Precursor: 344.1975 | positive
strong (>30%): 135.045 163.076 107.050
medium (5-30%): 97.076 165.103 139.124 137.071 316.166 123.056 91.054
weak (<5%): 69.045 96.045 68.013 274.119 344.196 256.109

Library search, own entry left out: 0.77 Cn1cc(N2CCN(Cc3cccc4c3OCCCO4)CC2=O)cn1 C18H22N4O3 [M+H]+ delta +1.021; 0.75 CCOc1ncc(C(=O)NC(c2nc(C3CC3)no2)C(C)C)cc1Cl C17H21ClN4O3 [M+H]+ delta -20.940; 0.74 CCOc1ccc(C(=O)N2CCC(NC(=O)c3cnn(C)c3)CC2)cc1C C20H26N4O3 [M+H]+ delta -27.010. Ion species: [M+H]+. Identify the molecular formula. C19H25N3O3. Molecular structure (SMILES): C(C)OC(=O)c1ccc(CNC(=O)c2cn(CC)nc2C(C)C)cc1. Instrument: Bruker timsTOF Pro 2. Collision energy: 40 eV. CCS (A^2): 198.9.
